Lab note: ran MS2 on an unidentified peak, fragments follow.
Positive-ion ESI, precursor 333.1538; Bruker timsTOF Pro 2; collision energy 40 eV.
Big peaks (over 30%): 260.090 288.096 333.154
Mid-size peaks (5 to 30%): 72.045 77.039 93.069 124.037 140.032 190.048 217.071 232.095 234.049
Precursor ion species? [M+H]+. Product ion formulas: 288.096 C12H13F3N3O2+; 234.049 C8H7F3N3O2+; 140.032 C4H5F3NO+; 124.037 C4H5F3N+; 72.045 C3H6NO+. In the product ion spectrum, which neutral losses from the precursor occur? C2H7N (dimethylamine or ethylamine) to 288.096. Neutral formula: C14H19F3N4O2. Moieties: amide; aniline nitrogen; morpholine; trifluoromethyl. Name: 6-[2,2-dimethyl-6-(trifluoromethyl)morpholin-4-yl]-N,N-dimethylpyridazine-3-carboxamide. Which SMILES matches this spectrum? CN(C)C(=O)c1ccc(N2CC(C(F)(F)F)OC(C)(C)C2)nn1.
